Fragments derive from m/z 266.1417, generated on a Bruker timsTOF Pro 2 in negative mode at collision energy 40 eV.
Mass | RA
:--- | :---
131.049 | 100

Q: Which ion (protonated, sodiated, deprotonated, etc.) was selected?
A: [M-H]-
Q: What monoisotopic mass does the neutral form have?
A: 267.1484
Q: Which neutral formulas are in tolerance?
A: C15H17N5 (+2.2 ppm), C11H25NO4S (-5.4 ppm), C9H19F2N5O2 (-6.4 ppm), C10H23FN3O2P (-8.3 ppm); 12 CHNOPSFCl formulas within 10 ppm
Q: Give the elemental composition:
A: C15H17N5
Q: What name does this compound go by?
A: N-{[6-(dimethylamino)pyridin-2-yl]methyl}-1H-1,3-benzodiazol-2-amine
Q: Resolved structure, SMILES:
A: CN(C)c1cccc(CNc2nc3ccccc3[nH]2)n1
